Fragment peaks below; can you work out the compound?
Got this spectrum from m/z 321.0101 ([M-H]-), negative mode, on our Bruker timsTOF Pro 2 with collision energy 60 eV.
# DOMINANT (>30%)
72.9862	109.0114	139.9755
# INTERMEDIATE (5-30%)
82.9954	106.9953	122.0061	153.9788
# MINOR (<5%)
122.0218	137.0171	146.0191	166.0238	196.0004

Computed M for [M-H]-: 321.0101 + 1.0073 = 322.0174
Of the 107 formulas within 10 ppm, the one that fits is C10H9F3N4OS2 (+1.2 ppm, RDBE 7).
Key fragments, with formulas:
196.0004 C7H6N3S2-, loss of C3H2F3NO
82.9954 C4H3S-, loss of C6H5F3N4OS
Substructure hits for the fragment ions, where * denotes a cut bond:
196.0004 *Nc1nc(-c2sccc2C)ns1
82.9954 *c1ccsc1*
The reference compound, Cc1ccsc1-c1nsc(NC(=O)NCC(F)(F)F)n1, has the formula C10H9F3N4OS2.
